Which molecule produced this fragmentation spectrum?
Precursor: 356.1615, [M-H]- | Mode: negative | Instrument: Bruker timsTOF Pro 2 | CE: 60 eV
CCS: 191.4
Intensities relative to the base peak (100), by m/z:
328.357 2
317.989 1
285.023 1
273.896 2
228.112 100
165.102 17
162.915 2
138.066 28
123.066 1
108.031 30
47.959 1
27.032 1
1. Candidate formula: C19H23N3O4
2. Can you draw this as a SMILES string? Cc1c(C(=O)N(C)Cc2ccc(C(=O)O)cc2)cnn1C1CCOCC1
3. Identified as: 4-({N-methyl-1-[5-methyl-1-(oxan-4-yl)-1H-pyrazol-4-yl]formamido}methyl)benzoic acid
